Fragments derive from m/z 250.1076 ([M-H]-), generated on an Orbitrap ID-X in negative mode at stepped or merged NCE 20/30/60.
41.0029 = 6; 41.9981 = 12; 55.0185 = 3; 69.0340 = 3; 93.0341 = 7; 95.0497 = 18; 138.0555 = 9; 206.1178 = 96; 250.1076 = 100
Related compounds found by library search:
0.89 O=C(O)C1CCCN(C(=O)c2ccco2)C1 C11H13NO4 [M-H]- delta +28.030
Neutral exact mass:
251.1158
So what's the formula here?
C13H17NO4
Detected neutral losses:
CO2 (carbon dioxide) to 206.1178
Write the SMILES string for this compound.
Cc1cc(C)c(C(=O)N2CCC(C)(C(=O)O)C2)o1
